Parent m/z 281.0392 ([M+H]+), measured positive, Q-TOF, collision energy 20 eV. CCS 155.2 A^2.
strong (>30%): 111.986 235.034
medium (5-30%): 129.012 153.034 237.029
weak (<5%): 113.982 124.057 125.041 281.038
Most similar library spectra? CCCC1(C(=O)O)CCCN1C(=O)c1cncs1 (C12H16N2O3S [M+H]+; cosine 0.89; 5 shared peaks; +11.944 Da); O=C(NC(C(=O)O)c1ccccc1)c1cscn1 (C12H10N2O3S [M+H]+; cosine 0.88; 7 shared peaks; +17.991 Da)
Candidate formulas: C12H9FN2O3S (+0.5 ppm), C9H14Cl2N4S (+1.1 ppm), C14H13ClO2S (-2.0 ppm), C6H12Cl2F2N4O2 (+4.9 ppm), C13H10FO4P (+6.6 ppm); 58 CHNOPSFCl formulas within 10 ppm
Formula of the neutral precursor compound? C12H9FN2O3S
Structure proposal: O=C(NC(C(=O)O)c1ccccc1F)c1cscn1
